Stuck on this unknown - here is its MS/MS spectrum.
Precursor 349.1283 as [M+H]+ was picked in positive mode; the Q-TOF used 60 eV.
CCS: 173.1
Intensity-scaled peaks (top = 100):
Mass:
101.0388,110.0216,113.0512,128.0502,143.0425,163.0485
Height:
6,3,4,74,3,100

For [M+H]+ the neutral molecule weighs 349.1283 - 1.0073 = 348.1210.
10 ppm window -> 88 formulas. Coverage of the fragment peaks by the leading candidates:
C14H16F4N4O2 +0.2 ppm, 100%
C13H17N8O2P -0.5 ppm, 100%
C12H13FN10O2 +0.9 ppm, 100%
C15H20F3N2O2P -1.2 ppm, 100%
C17H15F3N4O +3.5 ppm, 100%
C17H15F3N4O and C14H16F4N4O2 tie on the fragments. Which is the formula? C17H15F3N4O (+3.5 ppm, RDBE 11).
Formulas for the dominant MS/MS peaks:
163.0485 C6H6F3N2+, loss of C11H10N2O
113.0512 C5H6FN2+, loss of C12H10F2N2O
With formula C17H15F3N4O, the structure that explains the spectrum is CN(Cc1nccn1CC(F)(F)F)C(=O)c1ccc2ccccc2n1.
